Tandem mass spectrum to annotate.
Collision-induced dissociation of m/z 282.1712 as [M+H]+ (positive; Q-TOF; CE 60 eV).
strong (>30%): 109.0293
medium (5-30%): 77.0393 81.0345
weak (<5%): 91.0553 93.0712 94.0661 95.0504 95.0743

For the [M+H]+ case the neutral comes to 282.1712 - 1.0073 = 281.1639 Da.
Only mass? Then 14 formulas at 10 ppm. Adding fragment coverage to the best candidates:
C12H24FNO5 +0.3 ppm, 99%
C15H23NO4 +4.3 ppm, 100%
C13H20FN5O -4.5 ppm, 20%
C8H20FN7O3 +9.8 ppm, 100%
Tie-break: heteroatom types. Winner C15H23NO4 (+4.3 ppm, RDBE 5); runner-up C8H20FN7O3 needs more element kinds.
The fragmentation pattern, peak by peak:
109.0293 C6H5O2+, loss of C9H19NO2
94.0661 C6H8N+, loss of C9H16O4
91.0553 C7H7+, loss of C8H17NO4
81.0345 C5H5O+, loss of C10H19NO3
77.0393 C6H5+, loss of C9H19NO4
Substructure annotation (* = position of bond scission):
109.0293 *C(=O)c1occc1C
81.0345 *c1occc1C
Verdict: CCOC1CC(CO)(NC(=O)c2occc2C)C1(C)C (formula C15H23NO4).
